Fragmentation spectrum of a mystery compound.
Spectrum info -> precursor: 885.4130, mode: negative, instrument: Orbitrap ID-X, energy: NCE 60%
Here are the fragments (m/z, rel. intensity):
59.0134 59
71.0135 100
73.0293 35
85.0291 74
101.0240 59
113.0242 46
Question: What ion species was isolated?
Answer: [M+HCOO]-
Question: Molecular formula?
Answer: C42H64O17
Question: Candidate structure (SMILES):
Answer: COC1CC(OC2CCC3(C)C(CCC45CCC(C6=CC(=O)OC6)C(C)(CCC43)C5=O)C2)OC(C)C1OC1OC(COC2OC(CO)C(O)C(O)C2O)C(O)C(O)C1O
